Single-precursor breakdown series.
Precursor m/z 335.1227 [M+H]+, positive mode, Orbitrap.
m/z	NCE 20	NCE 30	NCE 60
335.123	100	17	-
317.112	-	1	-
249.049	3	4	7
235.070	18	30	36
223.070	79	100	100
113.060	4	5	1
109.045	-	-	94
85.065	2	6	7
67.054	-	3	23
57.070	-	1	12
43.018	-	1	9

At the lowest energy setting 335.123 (C17H20FN2O2S+) is the base peak; at the highest, 223.070 (C11H12FN2S+) is.
Fragments: 235.070 C12H12FN2S+; 223.070 C11H12FN2S+; 109.045 C7H6F+; 67.054 C5H7+; 57.070 C4H9+
Formula: C17H19FN2O2S
Smiles: Cc1nc(NC(=O)C2CCCOC2)sc1Cc1ccc(F)cc1
